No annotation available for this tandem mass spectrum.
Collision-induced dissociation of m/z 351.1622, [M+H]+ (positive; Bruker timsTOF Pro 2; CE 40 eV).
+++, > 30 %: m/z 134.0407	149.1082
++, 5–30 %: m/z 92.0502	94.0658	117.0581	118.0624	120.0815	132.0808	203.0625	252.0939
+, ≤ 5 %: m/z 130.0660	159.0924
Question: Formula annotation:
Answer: C20H19FN4O
Question: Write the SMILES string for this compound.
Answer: N#Cc1cc(CNC2CC(=O)N(C3CC3)C2c2cccnc2)ccc1F
